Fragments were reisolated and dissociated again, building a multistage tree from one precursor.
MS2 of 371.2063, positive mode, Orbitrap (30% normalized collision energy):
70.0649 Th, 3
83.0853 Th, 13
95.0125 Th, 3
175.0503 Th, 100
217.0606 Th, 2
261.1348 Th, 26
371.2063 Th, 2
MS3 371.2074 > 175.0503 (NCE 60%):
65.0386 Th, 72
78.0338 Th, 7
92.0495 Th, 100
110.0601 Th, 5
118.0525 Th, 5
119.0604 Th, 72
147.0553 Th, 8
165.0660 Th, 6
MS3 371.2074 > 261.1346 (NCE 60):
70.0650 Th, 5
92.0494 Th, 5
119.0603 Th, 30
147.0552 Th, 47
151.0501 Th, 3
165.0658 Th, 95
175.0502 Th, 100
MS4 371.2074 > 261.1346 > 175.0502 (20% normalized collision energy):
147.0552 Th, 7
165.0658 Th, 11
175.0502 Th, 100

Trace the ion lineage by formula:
C20H27N4O3+ -(C11H20N2O)-> C9H7N2O2+
C20H27N4O3+ -(C7H10O)-> C13H17N4O2+ -(C4H10N2)-> C9H7N2O2+
Precursor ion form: [M+H]+
MolecularFormula: C20H26N4O3
Which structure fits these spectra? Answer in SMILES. Cn1c(=O)[nH]c2ccc(C(=O)NC3CCN(C(=O)C4CCCCC4)C3)cc21
